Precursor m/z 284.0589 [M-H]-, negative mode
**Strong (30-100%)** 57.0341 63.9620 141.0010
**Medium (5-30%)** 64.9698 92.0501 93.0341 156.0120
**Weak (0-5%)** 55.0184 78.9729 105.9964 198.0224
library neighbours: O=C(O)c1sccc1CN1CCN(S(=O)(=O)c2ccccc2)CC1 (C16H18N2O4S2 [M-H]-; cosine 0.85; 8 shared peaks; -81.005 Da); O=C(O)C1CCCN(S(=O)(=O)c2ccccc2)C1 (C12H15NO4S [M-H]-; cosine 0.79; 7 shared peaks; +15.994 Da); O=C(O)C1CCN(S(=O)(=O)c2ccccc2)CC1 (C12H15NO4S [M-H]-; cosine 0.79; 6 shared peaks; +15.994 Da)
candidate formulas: C13H16FNOS2 (+1.6 ppm), C8H9ClFN9 (+2.9 ppm), C12H15NO5S (-3.2 ppm), C16H7N5O (+3.9 ppm); 16 CHNOPSFCl formulas within 5 ppm
formula: C12H15NO5S
fragments: 156.0120 C6H6NO2S-; 141.0010 C6H5O2S-; 64.9698 HO2S-; 63.9620 O2S-; 57.0341 C3H5O-
groups: carboxylic acid, sulfonamide, benzene ring, morpholine
smiles: O=C(O)CC1COCCN1S(=O)(=O)c1ccccc1
instrument: Orbitrap ID-X
collision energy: NCE 60
